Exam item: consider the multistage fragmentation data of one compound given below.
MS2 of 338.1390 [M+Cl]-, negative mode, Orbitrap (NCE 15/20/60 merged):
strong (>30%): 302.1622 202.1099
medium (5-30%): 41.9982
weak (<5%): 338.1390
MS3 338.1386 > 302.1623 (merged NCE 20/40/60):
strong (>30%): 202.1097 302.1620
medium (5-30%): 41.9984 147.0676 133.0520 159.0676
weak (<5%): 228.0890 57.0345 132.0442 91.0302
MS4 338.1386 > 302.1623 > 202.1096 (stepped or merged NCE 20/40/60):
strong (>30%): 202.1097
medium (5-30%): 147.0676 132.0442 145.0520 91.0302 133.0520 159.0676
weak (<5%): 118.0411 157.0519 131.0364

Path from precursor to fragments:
C15H21ClN5O2- -(ClH)-> C15H20N5O2- -(C5H8O2)-> C10H12N5-
Which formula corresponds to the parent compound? C15H21N5O2. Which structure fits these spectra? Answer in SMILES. c1c[nH]c2c(N3CCN(C(=O)OC(C)(C)C)CC3)ncnc12.
